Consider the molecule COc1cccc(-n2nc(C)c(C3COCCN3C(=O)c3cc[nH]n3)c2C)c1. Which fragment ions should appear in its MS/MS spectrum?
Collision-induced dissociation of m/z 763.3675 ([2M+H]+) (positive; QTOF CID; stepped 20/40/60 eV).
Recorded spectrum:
| m/z | rel. int. |
|---|---|
| 382.1870 | 100 |
| 180.0775 | 23 |
| 138.0664 | 17 |
| 203.1186 | 11 |
| 95.0240 | 5 |
| 245.1324 | 3 |
Ion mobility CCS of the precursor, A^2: 273.8
